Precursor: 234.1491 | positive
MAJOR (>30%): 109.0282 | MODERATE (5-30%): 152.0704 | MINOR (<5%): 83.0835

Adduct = [M+H-CH3OH]+
Neutral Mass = 265.1678
Candidate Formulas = C15H23NO3 (+0.9 ppm), C10H24ClN5O (+4.1 ppm), C8H20FN7O2 (+6.7 ppm), C13H20FN5 (-8.4 ppm); 8 CHNOPSFCl formulas within 10 ppm
Formula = C15H23NO3
Precursor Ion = C14H20NO2+
Fragments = 152.0704 C8H10NO2+; 109.0282 C6H5O2+
Smiles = COCCN(C(=O)c1occc1C)C1CCC(C)C1
Instrument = Bruker timsTOF Pro 2
Collision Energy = 40 eV
Ccs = 152.3
